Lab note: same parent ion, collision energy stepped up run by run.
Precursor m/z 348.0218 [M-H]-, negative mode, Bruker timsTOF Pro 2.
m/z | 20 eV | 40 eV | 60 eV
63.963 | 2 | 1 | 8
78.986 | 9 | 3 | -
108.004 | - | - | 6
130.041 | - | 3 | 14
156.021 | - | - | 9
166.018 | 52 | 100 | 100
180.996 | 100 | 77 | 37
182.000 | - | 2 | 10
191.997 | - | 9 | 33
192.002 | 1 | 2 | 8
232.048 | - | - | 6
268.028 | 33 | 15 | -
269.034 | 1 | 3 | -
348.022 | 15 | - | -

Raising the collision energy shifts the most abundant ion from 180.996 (C8H5O3S-) to 166.018 (C7H5ClN3-).
Question: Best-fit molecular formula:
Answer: C15H12ClN3O3S
Question: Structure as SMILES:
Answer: CS(=O)(=O)c1ccccc1C(=O)Nc1nc2ccc(Cl)cc2[nH]1
